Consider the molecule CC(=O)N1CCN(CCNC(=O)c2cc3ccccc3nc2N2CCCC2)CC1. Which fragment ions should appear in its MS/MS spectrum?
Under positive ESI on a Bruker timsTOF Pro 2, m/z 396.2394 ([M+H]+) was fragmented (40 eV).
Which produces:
mz: 268.1448; 225.1030; 207.0923; 171.0927
Abund: 0.211; 1.000; 0.300; 0.037
CCS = 195.4
